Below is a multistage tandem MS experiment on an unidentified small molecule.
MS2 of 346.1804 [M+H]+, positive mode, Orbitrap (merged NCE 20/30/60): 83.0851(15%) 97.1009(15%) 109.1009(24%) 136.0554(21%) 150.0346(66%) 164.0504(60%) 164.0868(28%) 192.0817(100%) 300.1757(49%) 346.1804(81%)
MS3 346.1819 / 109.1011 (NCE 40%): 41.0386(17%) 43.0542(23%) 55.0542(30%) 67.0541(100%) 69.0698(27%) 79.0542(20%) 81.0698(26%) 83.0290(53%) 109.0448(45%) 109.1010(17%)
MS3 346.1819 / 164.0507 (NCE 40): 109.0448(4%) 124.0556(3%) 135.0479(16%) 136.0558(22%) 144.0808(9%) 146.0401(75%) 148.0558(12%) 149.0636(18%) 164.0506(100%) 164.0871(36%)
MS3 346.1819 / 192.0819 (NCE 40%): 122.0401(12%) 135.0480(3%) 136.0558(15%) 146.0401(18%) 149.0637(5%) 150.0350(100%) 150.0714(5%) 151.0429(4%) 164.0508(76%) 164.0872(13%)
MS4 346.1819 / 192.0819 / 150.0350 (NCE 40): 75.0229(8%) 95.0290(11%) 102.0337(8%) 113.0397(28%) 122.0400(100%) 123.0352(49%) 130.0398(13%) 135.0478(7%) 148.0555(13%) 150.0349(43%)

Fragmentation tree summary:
C20H25FNO3+, minus C12H12FNO3 gives C8H13+
C20H25FNO3+, minus C11H18O2 gives C9H7FNO+
C20H25FNO3+, minus C9H14O2 gives C11H11FNO+, minus C3H6 gives C8H5FNO+
1. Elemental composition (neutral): C20H24FNO3
2. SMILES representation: C1(C)(C)C2(C)CCC1(C(=O)N1c3ccc(F)cc3CCC1C)OC2=O
